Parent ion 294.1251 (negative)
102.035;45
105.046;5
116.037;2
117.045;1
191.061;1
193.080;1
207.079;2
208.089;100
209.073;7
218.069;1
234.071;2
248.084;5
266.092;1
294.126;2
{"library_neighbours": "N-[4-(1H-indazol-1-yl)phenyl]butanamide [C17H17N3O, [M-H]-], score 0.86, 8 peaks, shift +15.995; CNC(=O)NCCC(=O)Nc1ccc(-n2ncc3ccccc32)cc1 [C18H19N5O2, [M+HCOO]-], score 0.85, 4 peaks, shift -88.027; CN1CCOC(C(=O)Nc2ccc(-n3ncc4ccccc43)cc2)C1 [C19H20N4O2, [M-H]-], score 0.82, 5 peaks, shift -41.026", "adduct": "[M-H]-", "formula": "C17H17N3O2", "fragments": "248.084 C15H10N3O-; 208.089 C13H10N3-; 102.035 C7H4N-", "neutral_losses": "C2H6O (ethanol) to 248.084", "smiles": "CCOCC(=O)Nc1ccc(-n2ncc3ccccc32)cc1", "instrument": "Bruker timsTOF Pro 2", "collision_energy": "40 eV", "ccs": "178.5"}
